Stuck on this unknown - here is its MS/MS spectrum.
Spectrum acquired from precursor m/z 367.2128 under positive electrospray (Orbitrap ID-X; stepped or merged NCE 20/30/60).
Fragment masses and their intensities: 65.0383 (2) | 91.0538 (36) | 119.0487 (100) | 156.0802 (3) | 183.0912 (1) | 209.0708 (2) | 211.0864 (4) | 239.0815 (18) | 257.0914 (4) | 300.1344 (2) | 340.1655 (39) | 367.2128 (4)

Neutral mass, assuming [M+H]+: 367.2128 - 1.0073 = 366.2055 Da.
5 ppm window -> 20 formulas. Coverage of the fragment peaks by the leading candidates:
C21H26N4O2 -0.1 ppm, 79%
C18H27FN4O3 -3.3 ppm, 67%
C20H30O6 +3.5 ppm, 65%
C14H23FN10O +4.1 ppm, 68%
C19H31N2O3P -4.7 ppm, 67%
Fragment-based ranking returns C21H26N4O2; error = -0.1 ppm, RDBE = 11.
Assign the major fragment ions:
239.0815 C14H11N2O2+, loss of C7H16N2
211.0864 C13H11N2O+, loss of C8H16N2O
156.0802 C11H10N+, loss of C10H17N3O2
119.0487 C8H7O+, loss of C13H20N4O
91.0538 C7H7+, loss of C14H20N4O2; benzyl/tropylium
This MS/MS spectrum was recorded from CCNC(=O)c1ccc(NCc2cccc(C(=O)N3CCCCC3)c2)nc1, which has the formula C21H26N4O2.
